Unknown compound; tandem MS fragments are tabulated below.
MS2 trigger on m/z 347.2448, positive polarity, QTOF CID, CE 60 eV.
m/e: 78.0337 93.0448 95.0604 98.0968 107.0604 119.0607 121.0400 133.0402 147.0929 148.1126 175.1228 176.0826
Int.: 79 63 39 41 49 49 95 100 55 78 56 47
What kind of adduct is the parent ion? [M+H]+. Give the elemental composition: C19H30N4O2. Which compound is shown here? 1-{4-[2-(2-methylpiperidin-1-yl)pyridine-4-carbonyl]piperazin-1-yl}propan-2-ol. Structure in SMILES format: N1(c2cc(C(=O)N3CCN(CC(C)O)CC3)ccn2)CCCCC1C.
